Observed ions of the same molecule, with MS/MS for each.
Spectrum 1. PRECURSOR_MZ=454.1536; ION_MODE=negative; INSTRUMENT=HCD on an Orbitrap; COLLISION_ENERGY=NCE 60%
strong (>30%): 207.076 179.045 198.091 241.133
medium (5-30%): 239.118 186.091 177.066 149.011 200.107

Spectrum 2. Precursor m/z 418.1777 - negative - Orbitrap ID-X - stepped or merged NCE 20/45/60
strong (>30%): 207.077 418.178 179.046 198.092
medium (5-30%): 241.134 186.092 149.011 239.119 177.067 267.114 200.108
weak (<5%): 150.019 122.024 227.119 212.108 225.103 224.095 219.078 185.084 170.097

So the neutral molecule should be 419.1842 from 454.1536 as [M+Cl]-, 419.1850 from 418.1777 as [M-H]-.
Question: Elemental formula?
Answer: C24H25N3O4
Question: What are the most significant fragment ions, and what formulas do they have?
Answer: from the [M-H]- precursor, 241.134 C15H17N2O-, 207.077 C10H11N2O3-, 198.092 C13H12NO-, 186.092 C12H12NO-, 179.046 C8H7N2O3-
Question: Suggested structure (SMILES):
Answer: [nH]1c2c(c(=O)c3cc(C)cc(C)c13)CN(CC(=O)Nc1ccc3c(c1)OCCO3)CC2
